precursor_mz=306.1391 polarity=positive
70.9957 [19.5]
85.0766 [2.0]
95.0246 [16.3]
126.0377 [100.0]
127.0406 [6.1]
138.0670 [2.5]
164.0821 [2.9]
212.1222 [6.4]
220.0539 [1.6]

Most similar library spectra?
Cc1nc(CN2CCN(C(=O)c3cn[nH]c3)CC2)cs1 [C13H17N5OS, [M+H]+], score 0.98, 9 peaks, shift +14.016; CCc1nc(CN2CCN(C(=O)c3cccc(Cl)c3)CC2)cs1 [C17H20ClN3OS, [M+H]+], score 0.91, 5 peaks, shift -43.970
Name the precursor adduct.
[M+H]+
Chemical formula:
C14H19N5OS
Can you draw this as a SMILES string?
C(c1csc(CC)n1)N1CCN(C(=O)c2cn[nH]c2)CC1
Which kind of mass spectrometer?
Bruker timsTOF Pro 2
CE:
40 eV
CCS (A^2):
177.1
